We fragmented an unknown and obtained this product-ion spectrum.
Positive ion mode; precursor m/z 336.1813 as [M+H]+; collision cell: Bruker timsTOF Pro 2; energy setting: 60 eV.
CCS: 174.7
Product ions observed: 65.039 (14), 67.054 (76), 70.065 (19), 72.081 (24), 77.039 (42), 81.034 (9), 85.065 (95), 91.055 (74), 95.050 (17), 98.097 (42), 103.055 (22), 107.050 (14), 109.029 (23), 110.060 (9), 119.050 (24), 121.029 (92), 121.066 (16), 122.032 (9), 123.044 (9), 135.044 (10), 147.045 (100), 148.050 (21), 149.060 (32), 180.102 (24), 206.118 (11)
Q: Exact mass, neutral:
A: 335.1733
Q: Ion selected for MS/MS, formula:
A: C18H26NO5+
Q: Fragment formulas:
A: 147.045 C9H7O2+, 121.029 C7H5O2+, 85.065 C5H9O+
Q: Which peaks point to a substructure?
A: 77.039 = phenyl
Q: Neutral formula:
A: C18H25NO5
Q: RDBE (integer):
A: 7
Q: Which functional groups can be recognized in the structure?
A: amide; benzene ring
Q: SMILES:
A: CC(OCC1CCCO1)C(=O)N(C)CC1COc2ccccc2O1
